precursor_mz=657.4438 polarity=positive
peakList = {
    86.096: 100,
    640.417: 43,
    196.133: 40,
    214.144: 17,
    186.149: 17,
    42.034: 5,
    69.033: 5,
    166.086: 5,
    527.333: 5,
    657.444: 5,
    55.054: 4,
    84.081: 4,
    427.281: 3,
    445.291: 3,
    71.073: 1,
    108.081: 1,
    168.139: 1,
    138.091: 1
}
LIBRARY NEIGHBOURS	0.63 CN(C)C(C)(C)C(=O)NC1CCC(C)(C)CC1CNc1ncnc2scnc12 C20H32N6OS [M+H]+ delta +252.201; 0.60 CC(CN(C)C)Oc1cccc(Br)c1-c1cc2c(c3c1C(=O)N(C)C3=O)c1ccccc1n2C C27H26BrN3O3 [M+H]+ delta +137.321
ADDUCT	[M+NH4]+
FORMULA	C33H57N3O9
FRAGMENTS	640.417 C33H58N3O9+
NEUTRAL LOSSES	H3N (ammonia from the adduct) to 640.417
GROUPS	lactone, lactam
SMILES	CC(C)C1OC(=O)C(C(C)C)N(C)C(=O)C(C(C)C)OC(=O)C(C(C)C)N(C)C(=O)C(C(C)C)OC(=O)C(C(C)C)N(C)C1=O
NAME	Enniatin B
MAIN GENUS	Fusarium
INSTRUMENT	Orbitrap ID-X, MSn scans merged into one pseudo-MS2
COLLISION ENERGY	NCE 15/20/40/60 merged
